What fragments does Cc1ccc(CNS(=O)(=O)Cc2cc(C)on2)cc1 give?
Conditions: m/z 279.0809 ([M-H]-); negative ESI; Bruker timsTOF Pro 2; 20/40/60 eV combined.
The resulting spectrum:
215.1188 999
173.1080 708
279.0814 692
105.0709 673
184.0437 562
63.9626 151
82.0299 149
81.0349 60
96.0453 53
94.0295 52
98.0608 33
183.0380 28
133.0763 27
145.0762 24
200.0964 23
CCS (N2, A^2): 168.1
